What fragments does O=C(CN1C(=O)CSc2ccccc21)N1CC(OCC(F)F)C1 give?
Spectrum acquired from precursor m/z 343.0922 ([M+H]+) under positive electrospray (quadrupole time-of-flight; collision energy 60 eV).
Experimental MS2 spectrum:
strong (>30%): 117.058 150.038
medium (5-30%): 106.065 109.011 116.050
weak (<5%): 123.027 149.030 152.034
CCS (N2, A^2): 173.5
